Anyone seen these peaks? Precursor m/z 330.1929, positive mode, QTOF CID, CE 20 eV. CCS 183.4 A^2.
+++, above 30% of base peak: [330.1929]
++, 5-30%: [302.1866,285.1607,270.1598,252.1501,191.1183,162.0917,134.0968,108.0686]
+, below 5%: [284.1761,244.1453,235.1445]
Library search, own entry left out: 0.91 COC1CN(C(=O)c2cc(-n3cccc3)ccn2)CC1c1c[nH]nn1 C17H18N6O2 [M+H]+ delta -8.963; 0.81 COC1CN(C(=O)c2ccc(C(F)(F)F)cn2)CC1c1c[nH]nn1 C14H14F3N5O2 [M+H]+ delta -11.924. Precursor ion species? [M+H]+. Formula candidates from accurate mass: C9H25ClFN9O (+0.5 ppm), C17H23N5O2 (+1.4 ppm), C12H24ClN9 (+4.0 ppm), C14H27N5O2S (-8.9 ppm), C12H21F2N9 (-9.6 ppm); 26 CHNOPSFCl formulas within 10 ppm. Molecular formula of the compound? C17H23N5O2. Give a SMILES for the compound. COC1CN(C(=O)c2ccc(C(C)(C)C)cn2)CC1c1c[nH]nn1. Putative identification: 5-tert-butyl-2-[(3S,4S)-3-methoxy-4-(1H-1,2,3-triazol-4-yl)pyrrolidine-1-carbonyl]pyridine.
